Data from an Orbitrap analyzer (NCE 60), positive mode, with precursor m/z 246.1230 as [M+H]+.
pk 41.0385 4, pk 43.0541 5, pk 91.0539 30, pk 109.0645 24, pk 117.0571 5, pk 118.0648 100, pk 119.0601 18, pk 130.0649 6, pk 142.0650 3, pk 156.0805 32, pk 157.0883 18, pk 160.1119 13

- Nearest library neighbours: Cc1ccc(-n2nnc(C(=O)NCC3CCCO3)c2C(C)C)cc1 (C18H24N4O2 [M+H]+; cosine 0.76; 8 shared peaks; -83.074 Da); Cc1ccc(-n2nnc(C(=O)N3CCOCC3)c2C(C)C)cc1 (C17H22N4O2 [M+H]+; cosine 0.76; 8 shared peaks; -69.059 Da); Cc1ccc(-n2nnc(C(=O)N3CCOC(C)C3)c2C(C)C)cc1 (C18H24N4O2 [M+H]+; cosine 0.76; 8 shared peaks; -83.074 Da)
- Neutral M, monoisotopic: 245.1164
- Chemical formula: C13H15N3O2
- Assign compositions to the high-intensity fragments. 91.0539 C7H7+; 43.0541 C3H7+; 41.0385 C3H5+
- How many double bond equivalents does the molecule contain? 8
- What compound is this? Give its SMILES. Cc1ccc(-n2nnc(C(=O)O)c2C(C)C)cc1
